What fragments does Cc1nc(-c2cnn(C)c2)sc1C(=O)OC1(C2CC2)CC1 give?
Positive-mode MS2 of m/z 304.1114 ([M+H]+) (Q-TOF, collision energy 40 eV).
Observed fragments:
ProductMz,RelativeIntensity (%)
224.049,100
183.023,19
197.038,8
180.059,8
156.012,7
226.046,6
209.026,5
139.033,5
168.012,5
108.056,3
112.022,3
